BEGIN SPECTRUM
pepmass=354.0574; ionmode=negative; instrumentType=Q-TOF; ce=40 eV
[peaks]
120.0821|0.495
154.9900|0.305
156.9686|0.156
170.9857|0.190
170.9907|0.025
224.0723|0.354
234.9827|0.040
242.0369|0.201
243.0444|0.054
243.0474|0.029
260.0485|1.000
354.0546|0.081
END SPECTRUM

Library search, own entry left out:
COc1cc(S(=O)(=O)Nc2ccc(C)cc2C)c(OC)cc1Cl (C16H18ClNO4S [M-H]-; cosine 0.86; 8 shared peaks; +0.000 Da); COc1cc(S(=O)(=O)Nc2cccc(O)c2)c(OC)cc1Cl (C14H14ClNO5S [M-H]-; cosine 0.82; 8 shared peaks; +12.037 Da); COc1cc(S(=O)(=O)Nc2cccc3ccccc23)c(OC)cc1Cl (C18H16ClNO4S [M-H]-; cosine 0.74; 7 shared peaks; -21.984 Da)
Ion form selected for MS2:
[M-H]-
Uncharged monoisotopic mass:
355.0645
Anyone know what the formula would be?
C16H18ClNO4S
Q: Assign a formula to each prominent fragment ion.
234.9827 C8H8ClO4S-; 154.9900 C7H4ClO2-; 120.0821 C8H10N-
Any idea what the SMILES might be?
COc1cc(S(=O)(=O)Nc2cccc(C)c2C)c(OC)cc1Cl
